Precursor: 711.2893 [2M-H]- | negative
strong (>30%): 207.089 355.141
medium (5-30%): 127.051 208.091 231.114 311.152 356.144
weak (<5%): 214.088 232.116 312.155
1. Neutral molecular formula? C18H20N4O4
2. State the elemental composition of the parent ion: C36H39N8O8-
3. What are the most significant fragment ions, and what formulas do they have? 355.141 C18H19N4O4-; 231.114 C13H15N2O2-; 207.089 C9H11N4O2-
4. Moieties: carboxylic acid; amide; lactam; benzene ring; pyrazole
5. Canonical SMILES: C1C(=O)N(CCc2ccccc2)CC1C(=O)Nc1ccn(CC(=O)O)n1
6. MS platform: Bruker timsTOF Pro 2
7. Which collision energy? 40 eV
8. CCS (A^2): 256.6
